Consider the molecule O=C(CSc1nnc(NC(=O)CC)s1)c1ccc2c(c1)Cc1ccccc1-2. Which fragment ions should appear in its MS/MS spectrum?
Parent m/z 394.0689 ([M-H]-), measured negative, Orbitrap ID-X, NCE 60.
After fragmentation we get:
97.0401;1.000
130.9610;0.804
57.9751;0.619
131.9689;0.026
186.9871;0.026
156.0225;0.024
41.0140;0.023
